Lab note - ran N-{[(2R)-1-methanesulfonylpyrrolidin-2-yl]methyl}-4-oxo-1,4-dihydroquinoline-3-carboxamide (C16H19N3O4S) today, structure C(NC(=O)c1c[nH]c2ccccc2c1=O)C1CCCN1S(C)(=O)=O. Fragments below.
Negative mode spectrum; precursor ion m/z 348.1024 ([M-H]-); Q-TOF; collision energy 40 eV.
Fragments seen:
{348.104, 356} (C16H18N3O4S-)
{270.125, 999} (C15H16N3O2-)
{268.109, 56} (C15H14N3O2-)
{253.098, 43} (C15H13N2O2-)
{240.087, 52}
{239.083, 84} (C14H11N2O2-)
{226.074, 27} (C13H10N2O2-)
{213.067, 131} (C12H9N2O2-)
{200.059, 174} (C11H8N2O2-)
{199.051, 31} (C11H7N2O2-)
{187.051, 110} (C10H7N2O2-)
{177.070, 180} (C6H13N2O2S-)
{171.032, 94} (C10H5NO2-)
{169.041, 47} (C10H5N2O-)
{157.054, 67}
{144.045, 266} (C9H6NO-)
{143.038, 142}
{93.997, 60} (CH4NO2S-)
Ion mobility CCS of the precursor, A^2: 178.3
